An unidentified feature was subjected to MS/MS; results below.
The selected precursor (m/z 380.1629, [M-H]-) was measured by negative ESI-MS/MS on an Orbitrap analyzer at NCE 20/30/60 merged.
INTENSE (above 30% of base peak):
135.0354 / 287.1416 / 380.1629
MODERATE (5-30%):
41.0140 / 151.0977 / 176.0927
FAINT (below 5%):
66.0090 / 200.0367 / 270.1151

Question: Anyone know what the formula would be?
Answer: C19H20FN7O
Question: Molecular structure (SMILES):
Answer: Fc1ccc(Nc2nc(NN=Cc3ccco3)nc(N3CCCCC3)n2)cc1
Question: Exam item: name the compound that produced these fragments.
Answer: N-(4-fluorophenyl)-4-[(2E)-2-(furan-2-ylmethylidene)hydrazinyl]-6-(piperidin-1-yl)-1,3,5-triazin-2-amine
